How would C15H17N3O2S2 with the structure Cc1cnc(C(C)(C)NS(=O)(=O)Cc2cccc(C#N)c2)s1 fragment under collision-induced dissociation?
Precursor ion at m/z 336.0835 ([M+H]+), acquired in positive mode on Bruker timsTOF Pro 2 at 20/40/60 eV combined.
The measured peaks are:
140.0533	999
73.0106	96
142.0491	50
100.0216	43
